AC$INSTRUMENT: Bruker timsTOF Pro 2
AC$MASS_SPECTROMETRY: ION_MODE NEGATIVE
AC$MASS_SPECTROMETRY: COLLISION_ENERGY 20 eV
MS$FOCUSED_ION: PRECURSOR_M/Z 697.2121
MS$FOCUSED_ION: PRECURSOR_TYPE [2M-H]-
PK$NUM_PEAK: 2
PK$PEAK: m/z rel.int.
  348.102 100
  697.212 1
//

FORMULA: C16H19N3O4S
